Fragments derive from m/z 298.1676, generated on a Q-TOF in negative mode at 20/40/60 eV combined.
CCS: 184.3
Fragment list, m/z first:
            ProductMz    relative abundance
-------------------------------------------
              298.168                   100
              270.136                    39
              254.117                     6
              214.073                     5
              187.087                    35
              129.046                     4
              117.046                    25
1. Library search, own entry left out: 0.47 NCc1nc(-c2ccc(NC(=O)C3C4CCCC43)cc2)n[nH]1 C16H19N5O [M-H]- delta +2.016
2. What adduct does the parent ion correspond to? [M-H]-
3. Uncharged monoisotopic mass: 299.1746
4. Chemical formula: C16H21N5O
5. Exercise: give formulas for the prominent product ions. 270.136 C14H16N5O-; 254.117 C14H14N4O-; 214.073 C10H8N5O-; 129.046 C8H5N2-
6. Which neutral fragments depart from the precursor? C2H4 (ethylene) to 270.136
7. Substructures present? amide, primary amine, benzene ring
8. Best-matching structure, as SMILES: NCc1nc(-c2ccc(NC(=O)CCC3CCC3)cc2)n[nH]1
